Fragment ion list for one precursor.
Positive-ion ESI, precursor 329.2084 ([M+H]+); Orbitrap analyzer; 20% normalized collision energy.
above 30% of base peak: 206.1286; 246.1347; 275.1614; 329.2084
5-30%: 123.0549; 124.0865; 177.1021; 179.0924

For [M+H]+ the neutral molecule weighs 329.2084 - 1.0073 = 328.2011.
Candidates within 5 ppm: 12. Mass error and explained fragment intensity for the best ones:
C17H24N6O -0.1 ppm, 100%
C9H26ClFN10 -1.0 ppm, 78%
C17H32N2S2 +1.3 ppm, 61%
Most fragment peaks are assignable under C17H24N6O, so it is kept (-0.1 ppm, RDBE 9).
Main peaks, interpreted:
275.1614 C13H19N6O+, loss of C4H6
206.1286 C11H16N3O+, loss of C6H9N3
179.0924 C8H11N4O+, loss of C9H14N2
177.1021 C10H13N2O+, loss of C7H12N4
124.0865 C6H10N3+, loss of C11H15N3O
123.0549 C6H7N2O+, loss of C11H18N4
Substructures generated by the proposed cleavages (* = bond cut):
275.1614 *n1cnnc1C1CCCCN1C(=O)c1ccnn1CC
206.1286 *C1CCCCN1C(=O)c1ccnn1CC
179.0924 *C(=O)N1CCCCC1c1nncn1*
124.0865 *c1nncn1CC1CC1
Everything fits 2-[4-(CYCLOPROPYLMETHYL)-4H-1,2,4-TRIAZOL-3-YL]-1-(1-ETHYL-1H-PYRAZOLE-5-CARBONYL)PIPERIDINE, C17H24N6O, SMILES CCn1nccc1C(=O)N1CCCCC1c1nncn1CC1CC1.
